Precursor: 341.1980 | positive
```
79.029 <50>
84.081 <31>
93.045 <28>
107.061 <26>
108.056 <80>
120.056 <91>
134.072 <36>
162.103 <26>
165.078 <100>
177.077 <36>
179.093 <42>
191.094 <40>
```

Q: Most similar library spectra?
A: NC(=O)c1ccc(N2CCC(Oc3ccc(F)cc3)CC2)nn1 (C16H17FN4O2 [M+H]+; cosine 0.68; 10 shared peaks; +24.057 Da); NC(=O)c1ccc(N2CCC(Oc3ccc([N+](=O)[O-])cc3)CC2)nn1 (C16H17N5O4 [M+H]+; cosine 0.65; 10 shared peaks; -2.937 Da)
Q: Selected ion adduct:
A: [M+H]+
Q: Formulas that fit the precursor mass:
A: C19H24N4O2 (+2.3 ppm), C19H32OS2 (+3.7 ppm), C16H25F5N2 (-9.0 ppm), C12H29N4O5P (+9.3 ppm); 37 CHNOPSFCl formulas within 10 ppm
Q: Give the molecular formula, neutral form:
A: C19H24N4O2
Q: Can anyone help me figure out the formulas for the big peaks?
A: 179.093 C8H11N4O+, 165.078 C7H9N4O+, 120.056 C6H6N3+, 108.056 C5H6N3+, 79.029 C4H3N2+
Q: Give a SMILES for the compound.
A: c1(C)ccc(C)c(OC2CCN(c3ccc(C(=O)NC)nn3)CC2)c1
Q: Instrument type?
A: Bruker timsTOF Pro 2
Q: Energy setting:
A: 60 eV
Q: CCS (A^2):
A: 191.8
